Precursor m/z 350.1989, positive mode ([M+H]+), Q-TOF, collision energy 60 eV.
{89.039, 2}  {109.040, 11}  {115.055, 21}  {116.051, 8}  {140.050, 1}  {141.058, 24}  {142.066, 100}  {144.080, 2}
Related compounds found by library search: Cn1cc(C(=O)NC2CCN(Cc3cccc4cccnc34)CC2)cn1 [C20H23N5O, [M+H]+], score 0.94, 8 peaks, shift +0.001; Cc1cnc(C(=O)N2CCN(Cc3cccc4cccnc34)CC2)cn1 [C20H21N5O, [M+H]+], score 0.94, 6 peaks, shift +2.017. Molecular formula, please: C20H23N5O. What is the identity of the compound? 1-methyl-N-({1-[(quinolin-6-yl)methyl]pyrrolidin-2-yl}methyl)-1H-pyrazole-4-carboxamide. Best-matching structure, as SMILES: Cn1cc(C(=O)NCC2CCCN2Cc2ccc3ncccc3c2)cn1.
